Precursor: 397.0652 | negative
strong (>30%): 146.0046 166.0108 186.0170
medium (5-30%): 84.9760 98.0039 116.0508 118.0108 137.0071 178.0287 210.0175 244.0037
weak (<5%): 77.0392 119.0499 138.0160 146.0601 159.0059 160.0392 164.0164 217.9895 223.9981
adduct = [M-H]-
formula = C18H14F4N2O2S
groups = amide, thioether, benzene ring, trifluoromethyl, aryl fluoride
smiles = C1SCC(C(=O)Nc2cc(C(F)(F)F)ccc2F)N1C(=O)c1ccccc1
instrument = Bruker timsTOF Pro 2
collision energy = 60 eV
ccs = 185.8
